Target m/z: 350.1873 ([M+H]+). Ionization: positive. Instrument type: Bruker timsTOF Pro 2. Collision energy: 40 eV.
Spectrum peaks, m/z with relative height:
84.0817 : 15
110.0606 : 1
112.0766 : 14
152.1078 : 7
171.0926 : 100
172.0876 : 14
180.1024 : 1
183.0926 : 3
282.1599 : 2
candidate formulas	C21H23N3O2 (+2.9 ppm), C15H25F2N3O4 (-3.7 ppm), C13H28ClN7S (-4.4 ppm), C10H23N9O5 (-6.3 ppm), C26H23N (-8.7 ppm); 38 CHNOPSFCl formulas within 10 ppm
formula	C21H23N3O2
fragments	183.0926 C12H11N2+; 172.0876 C10H10N3+; 171.0926 C11H11N2+; 152.1078 C9H14NO+; 112.0766 C6H10NO+; 84.0817 C5H10N+
rdbe	12
smiles	N1(C(=O)C2CC2)CCCC(C(=O)Nc2ccncc2-c2ccccc2)C1
